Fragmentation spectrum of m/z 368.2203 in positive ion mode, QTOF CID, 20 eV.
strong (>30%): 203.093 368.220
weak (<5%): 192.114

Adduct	[M+H]+
Formula	C19H25N7O
Name	1-ethyl-1'-methyl-4-[4-(3-methyl-1H-pyrazol-4-yl)piperidine-1-carbonyl]-1H,1'H-3,4'-bipyrazole
Smiles	c1(-c2nn(CC)cc2C(=O)N2CCC(c3c[nH]nc3C)CC2)cnn(C)c1
